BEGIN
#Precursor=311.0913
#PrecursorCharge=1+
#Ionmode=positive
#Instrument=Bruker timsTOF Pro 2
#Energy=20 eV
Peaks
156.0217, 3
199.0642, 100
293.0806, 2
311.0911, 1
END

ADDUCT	[M+H]+
FORMULA	C13H15ClN4O3
FRAGMENTS	199.0642 C9H12ClN2O+, 156.0217 C7H7ClNO+
SMILES	CCn1cc(Cl)cc1C(=O)NCCn1cnc(C(=O)O)c1
NAME	1-{2-[(4-chloro-1-ethyl-1H-pyrrol-2-yl)formamido]ethyl}-1H-imidazole-4-carboxylic acid
